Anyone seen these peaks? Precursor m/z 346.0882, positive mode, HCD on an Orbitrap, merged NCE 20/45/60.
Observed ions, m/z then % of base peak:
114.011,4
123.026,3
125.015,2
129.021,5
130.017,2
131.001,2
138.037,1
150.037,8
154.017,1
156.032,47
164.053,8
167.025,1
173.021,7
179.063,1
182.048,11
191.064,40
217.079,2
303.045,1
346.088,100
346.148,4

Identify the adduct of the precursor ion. [M+H]+. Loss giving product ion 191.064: C6H6ClN3. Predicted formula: C16H16ClN5S. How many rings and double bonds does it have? 11. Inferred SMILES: Cc1cccc2sc(N3CCN(c4ncc(Cl)cn4)CC3)nc12.
